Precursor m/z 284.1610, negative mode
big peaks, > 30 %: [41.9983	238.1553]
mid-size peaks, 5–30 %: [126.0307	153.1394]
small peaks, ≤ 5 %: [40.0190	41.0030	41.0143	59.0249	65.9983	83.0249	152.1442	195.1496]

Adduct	[M+HCOO]-
Neutral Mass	239.1634
Candidate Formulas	C7H22ClN7 (+1.2 ppm), C12H21N3O2 (-2.4 ppm)
Formula	C12H21N3O2
Precursor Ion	C13H22N3O4-
Class	Diazines / Pyrimidines and pyrimidine derivatives
Groups	pyrimidine; long alkyl chain
Smiles	[nH]1c(NCCCCCCCC)cc(=O)[nH]c1=O
Instrument	Orbitrap ID-X, MSn scans merged into one pseudo-MS2
Collision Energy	stepped or merged NCE 15/20/40/60
